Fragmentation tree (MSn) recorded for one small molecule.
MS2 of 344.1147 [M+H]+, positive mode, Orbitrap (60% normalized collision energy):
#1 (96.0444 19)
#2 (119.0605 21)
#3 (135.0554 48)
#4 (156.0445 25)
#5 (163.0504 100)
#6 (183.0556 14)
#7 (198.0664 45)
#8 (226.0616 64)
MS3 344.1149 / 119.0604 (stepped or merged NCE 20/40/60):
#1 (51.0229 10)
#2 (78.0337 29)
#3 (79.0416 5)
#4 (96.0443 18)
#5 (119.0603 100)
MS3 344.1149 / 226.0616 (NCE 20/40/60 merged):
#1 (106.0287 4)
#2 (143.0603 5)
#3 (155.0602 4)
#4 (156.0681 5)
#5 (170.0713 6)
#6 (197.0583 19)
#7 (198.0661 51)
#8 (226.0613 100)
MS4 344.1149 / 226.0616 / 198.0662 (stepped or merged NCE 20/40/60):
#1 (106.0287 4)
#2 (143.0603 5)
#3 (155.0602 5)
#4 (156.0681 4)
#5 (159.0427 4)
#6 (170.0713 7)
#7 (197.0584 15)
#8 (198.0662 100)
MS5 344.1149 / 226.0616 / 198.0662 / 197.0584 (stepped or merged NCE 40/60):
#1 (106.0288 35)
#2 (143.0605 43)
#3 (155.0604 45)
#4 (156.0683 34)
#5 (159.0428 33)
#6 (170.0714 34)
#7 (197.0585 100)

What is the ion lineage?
C19H14N5O2+, minus C12H7N3O2 gives C7H7N2+
C19H14N5O2+, minus C7H6N2 gives C12H8N3O2+, minus CO gives C11H8N3O+, minus H gives C11H7N3O+
What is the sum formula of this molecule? C19H13N5O2. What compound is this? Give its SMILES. c1cc(C(=O)Nc2ccc3nc(-c4ccco4)[nH]c3c2)c2nccn2c1.
